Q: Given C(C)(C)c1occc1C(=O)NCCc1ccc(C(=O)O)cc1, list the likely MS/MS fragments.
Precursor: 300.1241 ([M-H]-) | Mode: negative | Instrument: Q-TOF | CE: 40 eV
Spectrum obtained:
(91.056, 42), (94.042, 16), (107.050, 14), (109.066, 100), (110.063, 17), (134.060, 36), (137.048, 16), (152.071, 35)
CCS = 176.9
